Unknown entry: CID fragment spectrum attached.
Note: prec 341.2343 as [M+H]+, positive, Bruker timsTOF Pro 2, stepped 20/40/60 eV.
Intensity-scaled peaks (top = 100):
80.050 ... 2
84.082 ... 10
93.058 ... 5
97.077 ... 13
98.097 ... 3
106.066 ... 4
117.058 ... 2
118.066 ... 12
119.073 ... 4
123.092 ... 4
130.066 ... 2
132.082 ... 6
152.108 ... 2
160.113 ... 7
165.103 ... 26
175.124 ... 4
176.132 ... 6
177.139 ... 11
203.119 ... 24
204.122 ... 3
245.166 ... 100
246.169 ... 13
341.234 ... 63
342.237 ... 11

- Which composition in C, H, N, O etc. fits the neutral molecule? C20H28N4O
- Annotated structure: c1(C2CCCCCN2C(=O)CC(C)n2nc(C)cc2C)ccncc1
